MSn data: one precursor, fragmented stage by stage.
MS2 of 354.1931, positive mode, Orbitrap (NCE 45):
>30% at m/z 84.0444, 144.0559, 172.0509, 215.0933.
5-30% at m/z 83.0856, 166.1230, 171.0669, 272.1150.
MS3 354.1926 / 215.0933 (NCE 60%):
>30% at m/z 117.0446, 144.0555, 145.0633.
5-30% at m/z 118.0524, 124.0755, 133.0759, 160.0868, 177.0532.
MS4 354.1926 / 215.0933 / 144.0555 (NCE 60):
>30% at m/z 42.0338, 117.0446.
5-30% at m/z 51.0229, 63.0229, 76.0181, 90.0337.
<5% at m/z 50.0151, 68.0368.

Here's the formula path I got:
C19H24N5O2+, minus C8H13NO gives C11H11N4O+, minus C3H5NO gives C8H6N3+
ADDUCT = [M+H]+
FORMULA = C19H23N5O2
SMILES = O=C(NC1CCN(C2CCCCC2)C1=O)c1ccnc(-c2ncc[nH]2)c1
